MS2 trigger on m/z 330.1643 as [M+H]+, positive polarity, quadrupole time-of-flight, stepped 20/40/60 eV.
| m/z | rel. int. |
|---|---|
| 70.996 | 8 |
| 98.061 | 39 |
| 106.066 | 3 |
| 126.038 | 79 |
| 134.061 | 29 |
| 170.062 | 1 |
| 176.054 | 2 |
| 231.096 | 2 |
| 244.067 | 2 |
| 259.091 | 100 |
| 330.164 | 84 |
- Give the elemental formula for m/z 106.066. C7H8N+
- Which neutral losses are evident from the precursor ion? C4H9N (pyrrolidine) to 259.091
- Based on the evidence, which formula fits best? C18H23N3OS
- Equivalents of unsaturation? 9
- Structure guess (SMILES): CCc1nc(CNc2ccc(C(=O)N3CCCC3)cc2C)cs1
